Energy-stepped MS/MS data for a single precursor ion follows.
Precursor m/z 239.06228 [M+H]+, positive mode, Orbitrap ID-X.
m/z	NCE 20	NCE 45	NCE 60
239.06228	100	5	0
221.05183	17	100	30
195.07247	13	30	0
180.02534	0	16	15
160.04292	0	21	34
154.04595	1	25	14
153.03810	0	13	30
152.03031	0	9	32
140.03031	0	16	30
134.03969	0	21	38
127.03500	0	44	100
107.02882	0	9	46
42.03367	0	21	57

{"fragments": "221.05183 C11H7F2N2O+, 195.07247 C10H9F2N2+, 160.04292 C9H5FN2+", "formula": "C11H8F2N2O2", "smiles": "Cn1cc(C(=O)O)c(-c2ccc(F)cc2F)n1"}
